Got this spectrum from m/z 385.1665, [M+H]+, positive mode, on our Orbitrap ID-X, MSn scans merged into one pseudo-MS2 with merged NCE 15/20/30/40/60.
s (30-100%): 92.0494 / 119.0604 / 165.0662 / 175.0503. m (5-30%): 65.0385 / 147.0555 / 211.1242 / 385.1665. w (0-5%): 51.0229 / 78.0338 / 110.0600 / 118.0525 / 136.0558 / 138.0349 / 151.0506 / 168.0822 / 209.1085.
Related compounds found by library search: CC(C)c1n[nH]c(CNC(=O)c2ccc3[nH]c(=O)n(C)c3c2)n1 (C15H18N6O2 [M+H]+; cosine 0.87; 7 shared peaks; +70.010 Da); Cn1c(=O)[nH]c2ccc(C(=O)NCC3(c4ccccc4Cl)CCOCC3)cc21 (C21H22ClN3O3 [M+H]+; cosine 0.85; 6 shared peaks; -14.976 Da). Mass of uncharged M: 384.1598. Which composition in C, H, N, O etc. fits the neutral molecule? C20H21FN4O3. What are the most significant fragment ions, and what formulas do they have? 175.0503 C9H7N2O2+; 119.0604 C7H7N2+; 92.0494 C6H6N+. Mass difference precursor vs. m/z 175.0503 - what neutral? C11H15FN2O. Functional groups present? amide; methoxy; aniline nitrogen; benzene ring; piperazine; imidazole; aryl fluoride. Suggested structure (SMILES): COc1cc(F)ccc1N1CCN(C(=O)c2ccc3[nH]c(=O)n(C)c3c2)CC1.
